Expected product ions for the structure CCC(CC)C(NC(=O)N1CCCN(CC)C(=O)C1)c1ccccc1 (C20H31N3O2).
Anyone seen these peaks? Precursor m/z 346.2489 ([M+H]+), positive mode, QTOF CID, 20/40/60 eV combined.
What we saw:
n,ProductMz,height (%)
1,72.081,2
2,79.055,2
3,91.055,100
4,103.055,3
5,105.070,64
6,115.123,7
7,119.086,22
8,141.103,11
9,143.118,42
10,161.133,12
11,186.124,30
Collision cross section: 195.1
